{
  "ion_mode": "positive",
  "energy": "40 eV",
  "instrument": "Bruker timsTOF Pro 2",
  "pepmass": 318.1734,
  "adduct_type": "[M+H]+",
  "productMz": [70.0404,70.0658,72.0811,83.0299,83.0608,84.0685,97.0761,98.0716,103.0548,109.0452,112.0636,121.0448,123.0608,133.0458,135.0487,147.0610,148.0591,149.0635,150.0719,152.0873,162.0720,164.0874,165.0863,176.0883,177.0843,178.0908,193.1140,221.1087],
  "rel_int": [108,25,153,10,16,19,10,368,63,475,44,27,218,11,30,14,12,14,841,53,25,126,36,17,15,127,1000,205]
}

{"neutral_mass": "317.1652", "precursor_ion": "C16H21FN5O+", "fragments": "221.1087 C12H14FN2O+, 193.1140 C11H14FN2+, 178.0908 C10H11FN2+, 150.0719 C9H9FN+, 123.0608 C8H8F+, 109.0452 C7H6F+, 98.0716 C4H8N3+, 72.0811 C4H10N+", "diagnostic_ions": "109.0452 = fluorobenzyl", "formula": "C16H20FN5O", "rdbe": "9", "groups": "lactam; tertiary amine; benzene ring; piperazine; aryl fluoride", "smiles": "CCn1nncc1CN1CCN(Cc2cccc(F)c2)C(=O)C1"}
